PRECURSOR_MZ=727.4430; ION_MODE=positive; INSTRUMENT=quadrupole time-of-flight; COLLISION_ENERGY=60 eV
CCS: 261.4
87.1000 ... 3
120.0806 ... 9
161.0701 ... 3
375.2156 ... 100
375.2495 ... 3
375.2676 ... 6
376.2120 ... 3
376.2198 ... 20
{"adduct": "[2M+Na]+", "formula": "C21H28N4O", "fragments": "375.2156 C21H28N4NaO+", "smiles": "O=C(CN1CCN(Cc2ccc3ncccc3c2)CC1)N1CCCCC1"}
